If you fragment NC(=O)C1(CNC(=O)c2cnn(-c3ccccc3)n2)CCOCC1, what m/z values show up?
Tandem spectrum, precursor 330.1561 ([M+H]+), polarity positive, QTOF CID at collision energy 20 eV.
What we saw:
+ ≤ 5 %: [177.1023]
++ 5–30 %: [97.0650; 172.0509; 178.0867; 189.0775; 201.0774; 207.0661; 267.1228]
+++ > 30 %: [255.1241; 285.1350; 313.1300]
